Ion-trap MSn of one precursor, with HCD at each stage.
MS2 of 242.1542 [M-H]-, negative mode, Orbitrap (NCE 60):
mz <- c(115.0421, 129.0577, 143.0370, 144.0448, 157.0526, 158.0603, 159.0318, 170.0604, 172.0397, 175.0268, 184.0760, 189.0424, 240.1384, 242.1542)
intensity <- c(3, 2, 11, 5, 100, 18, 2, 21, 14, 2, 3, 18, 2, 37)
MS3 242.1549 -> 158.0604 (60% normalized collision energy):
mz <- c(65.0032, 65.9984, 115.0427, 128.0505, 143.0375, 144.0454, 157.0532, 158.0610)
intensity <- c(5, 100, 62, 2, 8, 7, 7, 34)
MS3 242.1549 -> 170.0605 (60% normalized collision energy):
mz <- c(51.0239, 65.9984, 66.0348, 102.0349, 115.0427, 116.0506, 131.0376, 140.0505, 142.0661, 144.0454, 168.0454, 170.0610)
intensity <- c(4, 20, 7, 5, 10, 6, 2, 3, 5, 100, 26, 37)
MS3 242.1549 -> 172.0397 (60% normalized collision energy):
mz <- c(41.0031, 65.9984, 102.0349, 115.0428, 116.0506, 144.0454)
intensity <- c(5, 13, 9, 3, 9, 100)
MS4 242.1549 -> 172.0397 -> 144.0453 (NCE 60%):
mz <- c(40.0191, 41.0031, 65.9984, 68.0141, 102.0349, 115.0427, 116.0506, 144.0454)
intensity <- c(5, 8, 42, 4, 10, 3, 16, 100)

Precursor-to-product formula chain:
C16H20NO- -(C6H12)-> C10H8NO-
C16H20NO- -(C5H12)-> C11H8NO-
- What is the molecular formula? C16H21NO
- Any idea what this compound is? 2-heptylquinolin-4(1H)-one
- In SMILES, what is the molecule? CCCCCCCc1cc(=O)c2ccccc2[nH]1
